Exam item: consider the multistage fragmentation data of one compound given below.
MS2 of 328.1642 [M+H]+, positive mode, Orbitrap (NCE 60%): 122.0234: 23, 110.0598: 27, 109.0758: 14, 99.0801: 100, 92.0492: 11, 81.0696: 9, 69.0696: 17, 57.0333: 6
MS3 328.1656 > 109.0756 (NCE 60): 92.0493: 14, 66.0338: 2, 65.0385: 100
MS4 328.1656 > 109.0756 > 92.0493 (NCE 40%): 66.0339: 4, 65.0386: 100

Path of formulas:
C18H22N3O3+ -(C12H13NO3)-> C6H9N2+ -(H3N)-> C6H6N+
Which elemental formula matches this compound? C18H21N3O3
Any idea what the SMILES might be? Cc1cccc(NC(=O)c2ccc(OCC3CCOCC3)nc2)n1
